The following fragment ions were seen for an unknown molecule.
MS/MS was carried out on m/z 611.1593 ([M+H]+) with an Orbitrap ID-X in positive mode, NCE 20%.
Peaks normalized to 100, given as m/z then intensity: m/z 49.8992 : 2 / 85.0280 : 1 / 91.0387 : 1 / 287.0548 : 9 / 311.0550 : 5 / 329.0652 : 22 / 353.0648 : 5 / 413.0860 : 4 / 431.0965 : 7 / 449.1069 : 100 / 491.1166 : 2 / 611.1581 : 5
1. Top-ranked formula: C27H30O16
2. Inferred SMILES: O=c1cc(-c2ccc(O)c(O)c2)oc2c(C3OC(CO)C(O)C(O)C3OC3OC(CO)C(O)C(O)C3O)c(O)cc(O)c12
3. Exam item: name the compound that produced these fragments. 2''-O-beta-L-galactopyranosylorientin
